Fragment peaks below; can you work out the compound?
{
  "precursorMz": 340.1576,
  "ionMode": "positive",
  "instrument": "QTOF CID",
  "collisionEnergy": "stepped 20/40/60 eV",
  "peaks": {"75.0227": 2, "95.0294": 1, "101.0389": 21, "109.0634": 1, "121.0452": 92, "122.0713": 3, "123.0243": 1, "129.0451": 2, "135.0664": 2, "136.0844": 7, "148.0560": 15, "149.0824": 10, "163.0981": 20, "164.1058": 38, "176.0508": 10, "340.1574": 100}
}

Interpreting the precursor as [M+H]+ gives M = 340.1576 - 1.0073, i.e. 339.1503 Da.
Taking C18H18FN5O from the 41 candidates at 10 ppm (+2.3 ppm error, RDBE 12).
Proposed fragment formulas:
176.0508 C10H7FNO+, loss of C8H12N4
163.0981 C8H11N4+, loss of C10H8FNO
149.0824 C7H9N4+, loss of C11H10FNO
148.0560 C9H7FN+, loss of C9H12N4O
Hit: 4-({3-cyclopropyl-5H,6H,7H,8H-[1,2,4]triazolo[4,3-a]pyrazin-7-yl}methyl)-2-(4-fluorophenyl)-1,3-oxazole, C18H18FN5O, Fc1ccc(-c2nc(CN3CCn4c(nnc4C4CC4)C3)co2)cc1
